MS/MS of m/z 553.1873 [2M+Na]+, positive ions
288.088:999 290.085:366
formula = C13H16ClN3O
instrument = Bruker timsTOF Pro 2
collision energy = 40 eV
ccs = 236.8
